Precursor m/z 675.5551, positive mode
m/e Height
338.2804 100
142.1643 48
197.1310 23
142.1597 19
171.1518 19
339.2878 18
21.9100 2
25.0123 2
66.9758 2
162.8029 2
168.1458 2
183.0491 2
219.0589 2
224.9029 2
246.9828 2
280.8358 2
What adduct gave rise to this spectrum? [2M+H]+. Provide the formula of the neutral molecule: C19H35N3O2. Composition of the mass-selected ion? C38H71N6O4+. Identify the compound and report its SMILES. CN(C(=O)NCCC(=O)NC1CCCCC1)C1CCCCCCC1. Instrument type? Bruker timsTOF Pro 2. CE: 40 eV. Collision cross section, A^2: 275.6.
